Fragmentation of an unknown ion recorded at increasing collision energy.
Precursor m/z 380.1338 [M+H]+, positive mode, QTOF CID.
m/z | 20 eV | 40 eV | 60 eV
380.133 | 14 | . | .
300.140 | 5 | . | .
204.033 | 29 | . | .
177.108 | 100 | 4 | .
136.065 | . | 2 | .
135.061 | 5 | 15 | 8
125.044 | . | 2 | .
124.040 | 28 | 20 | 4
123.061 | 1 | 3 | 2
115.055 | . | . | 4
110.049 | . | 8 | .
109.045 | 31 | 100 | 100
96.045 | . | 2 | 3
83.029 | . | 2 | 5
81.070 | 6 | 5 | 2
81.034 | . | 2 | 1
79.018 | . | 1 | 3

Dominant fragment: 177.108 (C12H14F+) at low energy, 109.045 (C7H6F+) at high energy.
Assign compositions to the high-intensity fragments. 204.033 C7H10NO4S+; 177.108 C12H14F+; 135.061 C9H8F+; 124.040 C6H6NO2+; 109.045 C7H6F+
Formula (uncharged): C19H22FNO4S
Best-matching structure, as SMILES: CS(=O)(=O)Cc1ccc(C(=O)NC(c2ccccc2F)C2CCCC2)o1
What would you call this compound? N-[cyclopentyl(2-fluorophenyl)methyl]-5-(methanesulfonylmethyl)furan-2-carboxamide
